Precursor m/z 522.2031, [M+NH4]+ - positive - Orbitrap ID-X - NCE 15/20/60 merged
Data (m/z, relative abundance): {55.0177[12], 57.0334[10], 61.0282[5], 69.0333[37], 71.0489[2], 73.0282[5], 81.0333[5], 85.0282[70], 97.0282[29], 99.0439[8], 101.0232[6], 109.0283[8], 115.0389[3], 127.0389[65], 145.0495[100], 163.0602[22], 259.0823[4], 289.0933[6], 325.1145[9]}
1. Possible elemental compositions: C26H27F3N2O3S (-0.3 ppm), C18H32O16 (+0.5 ppm), C18H34FN2O9PS (-2.8 ppm), C23H29ClN6O3S (-3.5 ppm), C23H35Cl2N2O4P (-3.7 ppm); 208 CHNOPSFCl formulas within 5 ppm
2. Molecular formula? C18H32O16
3. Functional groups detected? alcohol; glycoside
4. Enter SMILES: OCC1OC(OC2C(O)C(CO)OC2(CO)OC2OC(CO)C(O)C(O)C2O)C(O)C(O)C1O
5. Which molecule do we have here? Melezitose
